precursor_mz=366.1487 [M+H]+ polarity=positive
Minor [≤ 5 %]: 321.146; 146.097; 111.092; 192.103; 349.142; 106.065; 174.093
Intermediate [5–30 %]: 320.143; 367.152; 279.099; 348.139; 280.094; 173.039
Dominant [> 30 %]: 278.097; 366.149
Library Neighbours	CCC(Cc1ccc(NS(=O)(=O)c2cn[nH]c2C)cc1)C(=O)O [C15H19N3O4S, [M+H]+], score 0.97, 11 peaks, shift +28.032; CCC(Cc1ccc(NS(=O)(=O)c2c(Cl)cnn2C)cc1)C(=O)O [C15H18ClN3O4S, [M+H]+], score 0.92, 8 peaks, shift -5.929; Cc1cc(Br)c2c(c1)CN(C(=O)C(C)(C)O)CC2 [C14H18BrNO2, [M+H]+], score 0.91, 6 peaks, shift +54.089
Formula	C17H23N3O4S
Groups	carboxylic acid; aniline nitrogen; sulfonamide; benzene ring; pyrazole
Name	2-{[4-(1,3,5-trimethyl-1H-pyrazole-4-sulfonamido)phenyl]methyl}butanoic acid
Smiles	c1cc(NS(=O)(=O)c2c(C)nn(C)c2C)ccc1CC(CC)C(=O)O
Instrument	Bruker timsTOF Pro 2
Collision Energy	20 eV
Ccs	174.6
